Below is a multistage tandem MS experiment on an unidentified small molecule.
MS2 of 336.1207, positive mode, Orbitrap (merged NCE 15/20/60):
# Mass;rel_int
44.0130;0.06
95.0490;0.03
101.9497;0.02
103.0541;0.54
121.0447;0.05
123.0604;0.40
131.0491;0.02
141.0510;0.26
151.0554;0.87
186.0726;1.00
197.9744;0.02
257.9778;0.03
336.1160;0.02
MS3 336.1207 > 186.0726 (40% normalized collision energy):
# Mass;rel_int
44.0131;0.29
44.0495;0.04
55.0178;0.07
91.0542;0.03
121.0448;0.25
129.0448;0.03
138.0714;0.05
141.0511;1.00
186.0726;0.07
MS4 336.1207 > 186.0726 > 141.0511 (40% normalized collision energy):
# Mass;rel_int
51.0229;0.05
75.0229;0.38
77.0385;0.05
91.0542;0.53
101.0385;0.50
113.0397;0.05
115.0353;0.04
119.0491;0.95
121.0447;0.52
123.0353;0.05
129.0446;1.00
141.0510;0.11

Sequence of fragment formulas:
C18H17F3NO2+ -(C9H7FO)-> C9H10F2NO+ -(CH3NO)-> C8H7F2+
adduct: [M+H]+
formula: C18H16F3NO2
smiles: CC(C(=O)NC1CCOc2c(F)cccc21)c1c(F)cccc1F
